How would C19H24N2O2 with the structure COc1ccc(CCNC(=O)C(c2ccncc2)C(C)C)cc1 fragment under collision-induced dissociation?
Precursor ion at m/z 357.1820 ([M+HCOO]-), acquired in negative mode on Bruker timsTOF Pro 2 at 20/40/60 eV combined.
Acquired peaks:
major, over 30%:
118.0657 [C8H8N-], 134.0977 [C9H12N-], 311.1766 [C19H23N2O2-]
